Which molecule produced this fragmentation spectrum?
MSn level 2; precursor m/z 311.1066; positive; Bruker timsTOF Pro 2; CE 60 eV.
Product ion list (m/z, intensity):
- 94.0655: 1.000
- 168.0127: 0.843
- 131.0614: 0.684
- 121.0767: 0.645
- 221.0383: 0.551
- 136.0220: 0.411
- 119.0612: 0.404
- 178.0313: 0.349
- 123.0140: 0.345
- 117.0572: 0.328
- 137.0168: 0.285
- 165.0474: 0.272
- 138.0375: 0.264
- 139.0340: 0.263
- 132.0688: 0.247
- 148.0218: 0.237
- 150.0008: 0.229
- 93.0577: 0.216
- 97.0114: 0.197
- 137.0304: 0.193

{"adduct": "[M+H]+", "neutral_mass": "310.0987", "formula": "C14H18N2O4S", "groups": "carboxylic acid, carbamate, piperidine, thiazole", "smiles": "O=C(O)c1csc(C2CCN(C(=O)OCC3CC3)CC2)n1"}
